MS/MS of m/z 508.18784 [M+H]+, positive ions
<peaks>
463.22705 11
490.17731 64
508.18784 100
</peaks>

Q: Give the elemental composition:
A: C23H25N9O3S
Q: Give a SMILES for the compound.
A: CNc1ccc(-c2nc(N3CCOCC3)c3sc(CN(C)c4ncc(C(=O)NO)cn4)cc3n2)cn1
Q: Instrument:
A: Orbitrap ID-X
Q: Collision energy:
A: 20% (normalized)
